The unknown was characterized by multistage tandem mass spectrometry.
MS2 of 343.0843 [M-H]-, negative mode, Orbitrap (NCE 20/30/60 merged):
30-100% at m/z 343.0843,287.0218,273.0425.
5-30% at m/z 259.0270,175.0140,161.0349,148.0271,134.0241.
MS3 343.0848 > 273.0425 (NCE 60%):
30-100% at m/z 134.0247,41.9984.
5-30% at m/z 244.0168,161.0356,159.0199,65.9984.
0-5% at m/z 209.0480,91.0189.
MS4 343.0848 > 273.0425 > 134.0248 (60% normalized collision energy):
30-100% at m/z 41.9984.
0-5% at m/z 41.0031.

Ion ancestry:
C18H16ClN2O3- -(C4H6O)-> C14H10ClN2O2- -(C7H6ClN)-> C7H4NO2-
FORMULA	C18H17ClN2O3
SMILES	CC1(C)COc2cc(NC(=O)c3cccc(Cl)c3)ccc2NC1=O
